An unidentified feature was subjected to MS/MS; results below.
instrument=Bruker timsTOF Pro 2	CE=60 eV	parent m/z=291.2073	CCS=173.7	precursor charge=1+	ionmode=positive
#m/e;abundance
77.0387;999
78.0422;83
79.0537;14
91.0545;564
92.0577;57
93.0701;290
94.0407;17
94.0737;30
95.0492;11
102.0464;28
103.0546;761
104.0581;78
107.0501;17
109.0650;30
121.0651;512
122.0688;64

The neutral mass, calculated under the [M+H]+ assumption, is 291.2073 - 1.0073 = 290.2000 Da.
Searched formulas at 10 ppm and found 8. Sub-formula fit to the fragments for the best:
C17H26N2O2 +2.1 ppm, 94%
C12H27ClN6 +5.0 ppm, 15%
C10H23FN8O +7.4 ppm, 10%
best_formula=C17H26N2O2 ppm_error=+2.1 rdbe=6
With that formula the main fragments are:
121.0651 C8H9O+, loss of C9H18N2O
103.0546 C8H7+, loss of C9H20N2O2
93.0701 C7H9+, loss of C10H18N2O2
91.0545 C7H7+, loss of C10H20N2O2; benzyl/tropylium
77.0387 C6H5+, loss of C11H22N2O2; phenyl
Fragmentation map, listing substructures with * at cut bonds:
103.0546 *CCc1cccc(*)c1
93.0701 *Cc1cccc(*)c1
91.0545 *Cc1cccc(*)c1
77.0387 *c1cccc(*)c1
Conclusion: 3-(3-methylcyclobutyl)-1-[2-(3-propoxyphenyl)ethyl]urea, C17H26N2O2, CCCOc1cccc(CCNC(=O)NC2CC(C)C2)c1.
